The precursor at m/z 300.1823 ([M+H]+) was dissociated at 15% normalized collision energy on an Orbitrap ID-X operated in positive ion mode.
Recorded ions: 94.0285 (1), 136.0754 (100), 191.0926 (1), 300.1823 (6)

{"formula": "C16H21N5O", "fragments": "136.0754 C8H10NO+", "smiles": "CC(C)n1cccc1C(=O)N1CCN(c2ncccn2)CC1", "name": "2-{4-[1-(propan-2-yl)-1H-pyrrole-2-carbonyl]piperazin-1-yl}pyrimidine"}
